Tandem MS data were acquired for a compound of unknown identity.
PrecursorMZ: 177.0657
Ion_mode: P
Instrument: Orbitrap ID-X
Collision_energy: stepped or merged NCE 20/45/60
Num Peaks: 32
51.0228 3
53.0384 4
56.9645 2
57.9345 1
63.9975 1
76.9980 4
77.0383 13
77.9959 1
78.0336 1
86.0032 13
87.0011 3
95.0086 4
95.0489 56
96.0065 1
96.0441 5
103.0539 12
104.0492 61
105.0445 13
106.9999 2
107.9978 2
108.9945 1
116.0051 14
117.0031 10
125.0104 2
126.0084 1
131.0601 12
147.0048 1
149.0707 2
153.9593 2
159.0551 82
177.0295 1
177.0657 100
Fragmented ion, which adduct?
[M+H]+
Neutral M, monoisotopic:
176.0586
Identify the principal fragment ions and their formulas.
159.0551 C9H7N2O+, 131.0601 C8H7N2+, 77.0383 C6H5+
Peak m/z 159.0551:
C9H7N2O+
What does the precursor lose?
H2O (water) to 159.0551; CH2O2 (formic acid (or H2O + CO)) to 131.0601
MolecularFormula:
C9H8N2O2
Suggested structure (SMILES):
Cc1ccc2[nH]nc(C(=O)O)c2c1
